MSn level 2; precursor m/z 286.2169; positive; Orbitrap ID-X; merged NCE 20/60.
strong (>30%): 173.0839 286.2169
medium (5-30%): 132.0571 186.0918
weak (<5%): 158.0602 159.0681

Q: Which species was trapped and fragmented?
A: [M+H]+
Q: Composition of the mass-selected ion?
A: C19H28NO+
Q: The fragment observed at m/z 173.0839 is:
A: C11H11NO+
Q: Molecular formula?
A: C19H27NO
Q: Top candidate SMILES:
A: CCCCCCCCCc1cc(=O)c2ccccc2n1C
Q: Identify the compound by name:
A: 1-Methyl-2-nonylquinolin-4(1H)-one
